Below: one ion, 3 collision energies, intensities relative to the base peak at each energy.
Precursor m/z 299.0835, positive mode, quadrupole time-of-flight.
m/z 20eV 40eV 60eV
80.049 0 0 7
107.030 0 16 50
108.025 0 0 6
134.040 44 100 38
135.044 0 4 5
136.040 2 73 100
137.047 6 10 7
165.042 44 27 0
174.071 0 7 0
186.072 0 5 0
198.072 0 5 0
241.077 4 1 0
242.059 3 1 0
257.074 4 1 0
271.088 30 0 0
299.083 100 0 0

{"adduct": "[M+H]+", "fragments": "271.088 C15H12FN2O2+, 165.042 C8H7NO3+, 134.040 C8H5FN+, 107.030 C7H4F+", "formula": "C16H11FN2O3", "smiles": "N#Cc1ccc(F)cc1COc1cccc2c1NC(=O)CO2"}
